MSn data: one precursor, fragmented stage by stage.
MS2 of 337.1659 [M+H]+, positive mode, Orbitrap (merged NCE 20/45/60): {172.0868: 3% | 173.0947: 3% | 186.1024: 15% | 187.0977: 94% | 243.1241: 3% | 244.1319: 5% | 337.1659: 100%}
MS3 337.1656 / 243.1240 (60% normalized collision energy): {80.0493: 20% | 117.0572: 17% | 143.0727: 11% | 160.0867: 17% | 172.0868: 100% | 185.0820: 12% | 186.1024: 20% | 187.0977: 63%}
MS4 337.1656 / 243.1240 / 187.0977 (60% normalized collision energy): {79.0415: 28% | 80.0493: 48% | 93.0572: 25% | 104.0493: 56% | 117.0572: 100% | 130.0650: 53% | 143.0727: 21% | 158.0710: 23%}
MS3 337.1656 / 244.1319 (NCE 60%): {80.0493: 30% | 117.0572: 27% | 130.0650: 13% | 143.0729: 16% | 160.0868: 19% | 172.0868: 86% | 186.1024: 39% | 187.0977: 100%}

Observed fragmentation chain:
C19H21N4O2+, minus C6H6O gives C13H15N4O+, minus C3H4O gives C10H11N4+
C19H21N4O2+, minus C6H5O gives C13H16N4O+
Formula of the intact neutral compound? C19H20N4O2. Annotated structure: CC(Oc1ccccc1)C(=O)NCc1cc(-c2ccncc2)nn1C.
